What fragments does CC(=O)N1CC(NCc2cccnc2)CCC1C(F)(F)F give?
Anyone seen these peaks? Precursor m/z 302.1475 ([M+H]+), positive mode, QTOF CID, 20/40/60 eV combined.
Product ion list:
- [80.0501:3]
- [85.0456:3]
- [92.0502:24]
- [94.0658:46]
- [109.0767:5]
- [124.0374:3] = C4H5F3N+
- [132.0623:4] = C6H8F2N+
- [152.0687:100] = C6H9F3N+
- [194.0793:9] = C8H11F3NO+
- [209.0903:3] = C8H12F3N2O+
- [260.1376:7] = C12H17F3N3+
- [302.1482:50] = C14H19F3N3O+
